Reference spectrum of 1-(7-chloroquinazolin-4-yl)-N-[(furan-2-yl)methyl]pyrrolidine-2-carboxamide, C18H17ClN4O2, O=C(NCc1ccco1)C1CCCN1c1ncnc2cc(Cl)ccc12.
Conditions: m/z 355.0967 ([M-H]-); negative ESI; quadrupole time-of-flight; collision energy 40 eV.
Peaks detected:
- HIGH [> 30 %]: 230.013 [C11H5ClN3O-],232.065 [C12H11ClN3-],204.033 [C10H7ClN3-],196.088 [C12H10N3-],163.006 [C8H4ClN2-],177.022 [C9H6ClN2-],178.018 [C8H5ClN3-]
- MID [5–30 %]: 258.044 [C13H9ClN3O-],164.014,135.995,179.038,168.056 [C10H6N3-]
CCS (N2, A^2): 181.0
